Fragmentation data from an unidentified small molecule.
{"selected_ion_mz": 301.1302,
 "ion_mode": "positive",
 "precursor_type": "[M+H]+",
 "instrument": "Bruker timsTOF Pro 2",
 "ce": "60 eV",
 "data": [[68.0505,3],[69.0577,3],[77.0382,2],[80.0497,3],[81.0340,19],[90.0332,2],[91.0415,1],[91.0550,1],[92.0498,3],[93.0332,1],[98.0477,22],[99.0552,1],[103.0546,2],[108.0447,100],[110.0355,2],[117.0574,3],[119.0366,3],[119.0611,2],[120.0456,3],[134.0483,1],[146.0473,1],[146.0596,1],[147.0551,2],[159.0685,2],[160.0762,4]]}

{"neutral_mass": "300.1222", "precursor_ion": "C15H17N4O3+", "fragments": "160.0762 C10H10NO+; 120.0456 C7H6NO+; 108.0447 C6H6NO+; 98.0477 C4H6N2O+; 92.0498 C6H6N+; 81.0340 C5H5O+; 80.0497 C5H6N+", "diagnostic_ions": "77.0382 = phenyl", "formula": "C15H16N4O3", "rdbe": "10", "groups": "amide, nitrile, benzene ring", "smiles": "Cc1nnc(COc2ccc(NC(=O)C(C)(C)C#N)cc2)o1"}
